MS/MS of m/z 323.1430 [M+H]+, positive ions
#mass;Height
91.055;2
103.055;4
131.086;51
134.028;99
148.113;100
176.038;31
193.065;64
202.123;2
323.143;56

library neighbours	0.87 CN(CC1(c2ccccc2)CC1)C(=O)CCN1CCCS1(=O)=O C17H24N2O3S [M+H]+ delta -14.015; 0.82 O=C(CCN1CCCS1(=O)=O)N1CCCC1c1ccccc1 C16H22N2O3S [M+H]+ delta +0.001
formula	C16H22N2O3S
precursor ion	C16H23N2O3S+
fragments	176.038 C6H10NO3S+; 148.113 C10H14N+; 134.028 C4H8NO2S+; 131.086 C10H11+; 103.055 C8H7+
smiles	O=C(CCN1CCCS1(=O)=O)NCC1(c2ccccc2)CC1
instrument	Bruker timsTOF Pro 2
collision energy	20 eV
ccs	174.2
